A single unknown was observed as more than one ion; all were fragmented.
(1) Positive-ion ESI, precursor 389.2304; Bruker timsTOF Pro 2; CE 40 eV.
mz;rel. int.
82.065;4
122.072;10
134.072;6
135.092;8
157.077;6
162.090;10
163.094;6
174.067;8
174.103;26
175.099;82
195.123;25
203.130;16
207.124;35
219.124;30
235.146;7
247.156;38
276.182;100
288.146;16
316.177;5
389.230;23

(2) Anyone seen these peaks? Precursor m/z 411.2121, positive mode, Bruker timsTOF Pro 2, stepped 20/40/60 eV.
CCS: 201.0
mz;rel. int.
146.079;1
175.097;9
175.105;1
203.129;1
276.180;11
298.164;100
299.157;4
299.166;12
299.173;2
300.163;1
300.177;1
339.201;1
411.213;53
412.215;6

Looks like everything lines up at 388.2231 from 389.2304 as [M+H]+, 388.2229 from 411.2121 as [M+Na]+ neutral.
Question: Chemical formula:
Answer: C19H28N6O3
Question: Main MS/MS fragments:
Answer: from the [M+Na]+ precursor, 298.164 C14H21N5NaO+; 175.097 C9H11N4+
Question: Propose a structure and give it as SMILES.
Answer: COCc1cc(CNC2CCN(c3nc(C(=O)N(C)C)nc(C)c3C)C2)no1
